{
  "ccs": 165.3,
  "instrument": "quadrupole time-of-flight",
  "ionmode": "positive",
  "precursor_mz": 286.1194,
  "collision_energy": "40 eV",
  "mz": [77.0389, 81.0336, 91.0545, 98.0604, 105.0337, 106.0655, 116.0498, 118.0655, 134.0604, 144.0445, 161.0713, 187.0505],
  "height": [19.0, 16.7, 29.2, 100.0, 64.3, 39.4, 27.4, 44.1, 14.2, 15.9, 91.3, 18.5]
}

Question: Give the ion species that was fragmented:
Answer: [M+H]+
Question: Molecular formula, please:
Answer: C15H15N3O3
Question: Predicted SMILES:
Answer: NC(=O)C1CCC1C(=O)Nc1cc(-c2ccccc2)on1
